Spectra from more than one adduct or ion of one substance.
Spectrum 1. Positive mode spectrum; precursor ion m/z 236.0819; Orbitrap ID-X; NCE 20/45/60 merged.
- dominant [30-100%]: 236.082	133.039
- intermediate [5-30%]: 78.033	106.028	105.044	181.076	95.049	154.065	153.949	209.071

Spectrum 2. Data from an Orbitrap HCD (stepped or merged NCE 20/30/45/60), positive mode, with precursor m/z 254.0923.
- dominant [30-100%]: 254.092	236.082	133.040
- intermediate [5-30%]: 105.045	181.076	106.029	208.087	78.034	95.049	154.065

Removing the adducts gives 253.0852 from 236.0819 as [M+H-H2O]+, 253.0850 from 254.0923 as [M+H]+.
Question: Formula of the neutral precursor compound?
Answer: C14H11N3O2
Question: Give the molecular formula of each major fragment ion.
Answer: from the [M+H]+ precursor, 236.082 C14H10N3O+, 208.087 C13H10N3+, 78.034 C5H4N+
Question: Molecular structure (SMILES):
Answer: O=C(O)c1c[nH]cc1-c1cnn(-c2ccccc2)c1
Question: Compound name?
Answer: 4-(1-phenyl-1H-pyrazol-4-yl)-1H-pyrrole-3-carboxylic acid
